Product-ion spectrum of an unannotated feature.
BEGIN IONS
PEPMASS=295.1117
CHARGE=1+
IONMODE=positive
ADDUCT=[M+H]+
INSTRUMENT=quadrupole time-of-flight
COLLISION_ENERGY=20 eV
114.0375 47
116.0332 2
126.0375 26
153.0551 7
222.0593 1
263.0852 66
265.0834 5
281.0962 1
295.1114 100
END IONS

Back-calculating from [M+H]+, 295.1117 - 1.0073 yields a neutral mass of 294.1044 Da.
Mass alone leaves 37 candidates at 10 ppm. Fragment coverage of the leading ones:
C11H19FN2O4S -1.8 ppm, 95%
C14H18N2O3S +2.1 ppm, 95%
C9H19ClN6OS +5.0 ppm, 95%
C8H19N6O2PS +5.6 ppm, 96%
Rather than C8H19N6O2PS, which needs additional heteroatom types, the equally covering C14H18N2O3S is selected (+2.1 ppm, RDBE 7).
Explaining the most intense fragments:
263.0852 C13H15N2O2S+, loss of methanol (CH4O)
153.0551 C8H9O3+, loss of C6H10N2S
126.0375 C6H8NS+, loss of C8H11NO3
114.0375 C5H8NS+, loss of C9H11NO3
Formula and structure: C14H18N2O3S; COC(=O)c1cc(CNCc2sc(C)nc2C)oc1C
